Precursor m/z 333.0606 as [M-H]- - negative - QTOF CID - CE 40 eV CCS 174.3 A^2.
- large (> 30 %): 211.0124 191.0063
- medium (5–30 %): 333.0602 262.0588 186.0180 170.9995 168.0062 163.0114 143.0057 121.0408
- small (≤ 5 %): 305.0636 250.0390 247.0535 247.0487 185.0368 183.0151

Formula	C15H9F3N4O2
Precursor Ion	C15H8F3N4O2-
Fragments	211.0124 C9H2F3N2O-; 191.0063 C9HF2N2O-; 163.0114 C8HF2N2-
Smiles	N#Cc1ccc(NC(=O)c2ccc(C(N)=O)cn2)cc1C(F)(F)F
Name	N2-[4-cyano-3-(trifluoromethyl)phenyl]pyridine-2,5-dicarboxamide
